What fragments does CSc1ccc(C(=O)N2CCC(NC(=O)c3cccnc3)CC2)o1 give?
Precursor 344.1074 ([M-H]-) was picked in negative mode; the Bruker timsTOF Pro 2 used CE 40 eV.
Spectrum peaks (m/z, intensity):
78.0352 (int. 82)
97.9836 (int. 27)
120.0451 (int. 14)
121.0403 (int. 16)
147.0556 (int. 14)
169.0403 (int. 11)
175.0874 (int. 11)
204.1144 (int. 100)
209.0385 (int. 19)
217.0616 (int. 66)
250.0404 (int. 19)
296.1026 (int. 15)
Ion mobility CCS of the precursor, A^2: 190.0
